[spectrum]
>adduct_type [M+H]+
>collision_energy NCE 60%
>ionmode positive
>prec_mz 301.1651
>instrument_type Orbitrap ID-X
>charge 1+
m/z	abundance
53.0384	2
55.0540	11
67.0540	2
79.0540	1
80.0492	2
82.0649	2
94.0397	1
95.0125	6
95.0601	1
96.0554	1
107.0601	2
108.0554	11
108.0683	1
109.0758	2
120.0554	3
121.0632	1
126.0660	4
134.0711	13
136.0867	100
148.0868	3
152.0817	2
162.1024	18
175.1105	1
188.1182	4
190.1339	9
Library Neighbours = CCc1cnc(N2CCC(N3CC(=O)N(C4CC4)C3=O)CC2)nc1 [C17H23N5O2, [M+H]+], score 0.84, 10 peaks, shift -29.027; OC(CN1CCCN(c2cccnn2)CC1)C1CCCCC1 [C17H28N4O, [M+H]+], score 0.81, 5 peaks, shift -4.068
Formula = C16H20N4O2
Groups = amide, piperidine, furan, pyrazole
Smiles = O=C(NC1CCN(c2cc(C3CC3)[nH]n2)CC1)c1ccco1
